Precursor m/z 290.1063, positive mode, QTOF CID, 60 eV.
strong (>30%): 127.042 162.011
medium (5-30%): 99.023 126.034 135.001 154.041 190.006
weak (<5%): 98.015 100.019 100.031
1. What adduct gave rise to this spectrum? [M+H]+
2. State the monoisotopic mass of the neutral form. 289.0982
3. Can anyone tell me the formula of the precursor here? C15H17ClN3O+
4. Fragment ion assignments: 190.006 C10H5ClNO+, 162.011 C9H5ClN+, 127.042 C9H5N+, 126.034 C9H4N+
5. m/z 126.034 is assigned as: C9H4N+
6. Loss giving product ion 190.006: C5H12N2
7. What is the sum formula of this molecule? C15H16ClN3O
8. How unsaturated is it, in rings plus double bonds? 9
9. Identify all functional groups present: amide, primary amine, benzene ring, pyridine, pyrrolidine, aryl chloride
10. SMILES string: NCC1CCN(C(=O)c2cc(Cl)cc3cccnc23)C1
11. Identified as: 1-[1-(6-chloroquinoline-8-carbonyl)pyrrolidin-3-yl]methanamine
